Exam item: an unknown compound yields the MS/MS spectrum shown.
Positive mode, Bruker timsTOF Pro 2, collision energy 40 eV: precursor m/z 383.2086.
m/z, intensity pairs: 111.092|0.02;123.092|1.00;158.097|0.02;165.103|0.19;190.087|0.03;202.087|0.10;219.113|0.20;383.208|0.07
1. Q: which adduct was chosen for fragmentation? [M+H]+
2. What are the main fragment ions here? 219.113 C12H15N2O2+, 202.087 C12H12NO2+, 165.103 C9H13N2O+, 123.092 C7H11N2+
3. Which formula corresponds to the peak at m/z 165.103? C9H13N2O+
4. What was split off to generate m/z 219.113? C9H12N2O
5. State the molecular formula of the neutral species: C21H26N4O3
6. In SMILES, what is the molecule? c1ccc2c(c1N1CCOC1=O)CCN(C(=O)CCc1c(C)nn(C)c1C)C2
7. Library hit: 3-{2-[3-(1,3,5-trimethyl-1H-pyrazol-4-yl)propanoyl]-1,2,3,4-tetrahydroisoquinolin-5-yl}-1,3-oxazolidin-2-one
